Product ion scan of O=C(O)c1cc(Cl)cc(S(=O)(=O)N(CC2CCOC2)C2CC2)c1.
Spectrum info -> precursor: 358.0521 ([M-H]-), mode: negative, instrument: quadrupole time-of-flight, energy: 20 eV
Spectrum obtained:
125.9873 29
173.9544 76 C6H3ClO2S-
174.9619 24 C6H4ClO2S-
204.0698 799 C8H14NO3S-
230.0050 32 C9H9ClNO2S-
314.0626 999 C14H17ClNO3S-
358.0535 311 C15H17ClNO5S-
